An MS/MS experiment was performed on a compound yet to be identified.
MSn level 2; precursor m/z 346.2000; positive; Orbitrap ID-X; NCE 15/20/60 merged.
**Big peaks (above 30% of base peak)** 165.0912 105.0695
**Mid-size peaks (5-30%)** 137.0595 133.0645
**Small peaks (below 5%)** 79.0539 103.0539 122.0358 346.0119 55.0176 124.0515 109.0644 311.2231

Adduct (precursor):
[M+NH4]+
Uncharged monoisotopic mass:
328.1675
Best-matching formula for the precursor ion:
C20H28NO4+
Fragment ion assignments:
165.0912 C10H13O2+; 137.0595 C8H9O2+; 133.0645 C9H9O+; 105.0695 C8H9+; 79.0539 C6H7+
Ion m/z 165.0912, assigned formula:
C10H13O2+
To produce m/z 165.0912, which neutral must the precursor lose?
C10H15NO2
Assigned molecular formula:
C20H24O4
Degree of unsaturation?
9
State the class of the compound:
Phenols / Methoxyphenols
Groups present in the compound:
phenol; methoxy; benzene ring
Propose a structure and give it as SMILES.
c1c(CC=C)ccc(OC(C)Cc2ccc(O)c(OC)c2)c1OC
Identified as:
2-methoxy-4-{2-[2-methoxy-4-(prop-2-en-1-yl)phenoxy]propyl}phenol
